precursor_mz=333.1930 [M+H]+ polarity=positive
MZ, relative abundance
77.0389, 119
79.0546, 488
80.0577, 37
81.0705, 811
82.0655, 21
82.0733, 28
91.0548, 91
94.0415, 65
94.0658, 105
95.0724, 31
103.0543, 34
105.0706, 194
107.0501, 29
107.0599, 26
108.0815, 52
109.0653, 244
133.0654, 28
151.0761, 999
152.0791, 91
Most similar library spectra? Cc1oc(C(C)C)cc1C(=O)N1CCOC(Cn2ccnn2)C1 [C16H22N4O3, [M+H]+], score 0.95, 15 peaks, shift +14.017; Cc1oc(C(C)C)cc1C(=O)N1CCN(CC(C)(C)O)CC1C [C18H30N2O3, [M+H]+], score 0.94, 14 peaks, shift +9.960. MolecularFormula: C17H24N4O3. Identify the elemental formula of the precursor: C17H25N4O3+. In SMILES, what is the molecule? COC1CN(C(=O)c2cc(C(C)C)oc2C)CC1c1cn(C)nn1. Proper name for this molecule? 4-[(3S,4S)-4-methoxy-1-[2-methyl-5-(propan-2-yl)furan-3-carbonyl]pyrrolidin-3-yl]-1-methyl-1H-1,2,3-triazole. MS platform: Bruker timsTOF Pro 2. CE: 60 eV. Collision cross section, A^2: 181.6.
